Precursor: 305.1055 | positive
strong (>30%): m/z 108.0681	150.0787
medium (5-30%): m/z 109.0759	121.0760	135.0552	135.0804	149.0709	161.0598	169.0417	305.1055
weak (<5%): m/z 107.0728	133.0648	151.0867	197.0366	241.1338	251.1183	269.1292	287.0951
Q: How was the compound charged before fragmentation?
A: [M+H]+
Q: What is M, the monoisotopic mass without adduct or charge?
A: 304.0979
Q: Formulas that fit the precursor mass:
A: C8H19Cl2FN6O (+0.3 ppm), C9H17ClN8S (-1.0 ppm), C16H17ClN2O2 (+1.2 ppm), C12H18FN2O4P (-2.0 ppm), C11H18Cl2N6 (+4.0 ppm); 25 CHNOPSFCl formulas within 5 ppm
Q: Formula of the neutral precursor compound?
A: C16H17ClN2O2
Q: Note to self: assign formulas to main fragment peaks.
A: 161.0598 C10H9O2+, 150.0787 C8H10N2O+, 149.0709 C8H9N2O+, 135.0552 C7H7N2O+, 108.0681 C6H8N2+
Q: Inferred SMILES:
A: Cc1cc(C)c(OCC(=O)Nc2cccc(C)n2)c(Cl)c1
Q: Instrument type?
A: Orbitrap ID-X
Q: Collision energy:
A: 30% (normalized)
